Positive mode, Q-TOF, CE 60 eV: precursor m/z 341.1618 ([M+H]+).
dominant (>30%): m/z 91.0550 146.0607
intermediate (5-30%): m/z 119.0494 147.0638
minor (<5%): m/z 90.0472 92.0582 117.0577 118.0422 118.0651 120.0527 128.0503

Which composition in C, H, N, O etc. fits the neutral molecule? C18H20N4O3
Structure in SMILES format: O=C(CN1Cc2ccccc2C1=O)NC1CCCC1Oc1cn[nH]c1
Identified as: 2-(1-oxo-2,3-dihydro-1H-isoindol-2-yl)-N-[(1S,2R)-2-(1H-pyrazol-4-yloxy)cyclopentyl]acetamide
